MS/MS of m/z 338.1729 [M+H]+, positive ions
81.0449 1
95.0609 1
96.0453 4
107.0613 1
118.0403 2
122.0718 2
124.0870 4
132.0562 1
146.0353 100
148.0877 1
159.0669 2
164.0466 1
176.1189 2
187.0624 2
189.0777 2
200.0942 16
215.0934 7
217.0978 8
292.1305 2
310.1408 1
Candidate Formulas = C17H19N7O (+1.5 ppm), C22H21F2N (+4.2 ppm), C8H22F3N7O4 (-8.6 ppm); 39 CHNOPSFCl formulas within 10 ppm
Formula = C17H19N7O
Smiles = CN(Cc1ncccn1)C1CCN(C(=O)c2cc3ncccn3n2)C1
Instrument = Bruker timsTOF Pro 2
Collision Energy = 40 eV
Ccs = 177.9
